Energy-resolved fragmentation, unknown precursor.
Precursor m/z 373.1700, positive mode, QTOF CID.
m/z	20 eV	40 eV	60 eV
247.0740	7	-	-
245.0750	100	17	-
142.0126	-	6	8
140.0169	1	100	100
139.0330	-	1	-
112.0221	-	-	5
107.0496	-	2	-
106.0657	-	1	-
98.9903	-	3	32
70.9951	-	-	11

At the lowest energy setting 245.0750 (C13H13N2OS+) is the base peak; at the highest, 140.0169 (C6H6NOS+) is.
Question: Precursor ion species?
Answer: [M+H]+
Question: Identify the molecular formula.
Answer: C19H24N4O2S
Question: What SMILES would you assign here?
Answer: CC(=O)N1CCN(Cc2ccc(NC(=O)c3nc(C)sc3C)cc2)CC1
